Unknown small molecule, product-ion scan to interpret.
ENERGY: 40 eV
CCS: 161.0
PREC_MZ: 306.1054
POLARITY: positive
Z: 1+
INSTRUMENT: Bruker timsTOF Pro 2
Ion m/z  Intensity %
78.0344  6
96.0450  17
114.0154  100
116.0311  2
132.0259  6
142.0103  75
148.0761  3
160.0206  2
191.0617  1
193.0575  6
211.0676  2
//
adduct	[M+H]+
neutral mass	305.0976
precursor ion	C15H14F2N3O2+
fragments	193.0575 C10H7F2N2+; 148.0761 C9H10NO+; 142.0103 C6H2F2NO+; 114.0154 C5H2F2N+; 96.0450 C5H6NO+
formula	C15H13F2N3O2
rdbe	10
groups	amide, pyridine, pyrrolidine, aryl fluoride
smiles	O=C(c1ncc(F)cc1F)N1CCC(Oc2ccccn2)C1
